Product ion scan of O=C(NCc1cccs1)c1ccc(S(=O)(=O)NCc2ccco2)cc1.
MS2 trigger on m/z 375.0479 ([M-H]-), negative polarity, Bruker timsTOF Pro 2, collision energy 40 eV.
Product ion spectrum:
64.970   152,
67.019   100,
82.996   243,
92.050   204,
134.048   121,
164.017   82,
215.040   198,
216.049   752,
231.060   570,
232.044   381,
243.061   999
